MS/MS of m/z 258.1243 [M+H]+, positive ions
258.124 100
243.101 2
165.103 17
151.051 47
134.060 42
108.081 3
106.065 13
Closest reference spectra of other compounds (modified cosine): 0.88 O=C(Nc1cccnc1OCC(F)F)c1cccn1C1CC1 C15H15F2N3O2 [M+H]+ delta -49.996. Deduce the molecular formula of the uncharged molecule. C14H15N3O2. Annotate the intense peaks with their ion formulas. 151.051 C7H7N2O2+; 134.060 C8H8NO+; 108.081 C7H10N+; 106.065 C7H8N+. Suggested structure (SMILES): COc1ncccc1NC(=O)c1cccn1C1CC1. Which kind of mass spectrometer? Bruker timsTOF Pro 2. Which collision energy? 20 eV. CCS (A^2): 162.8.
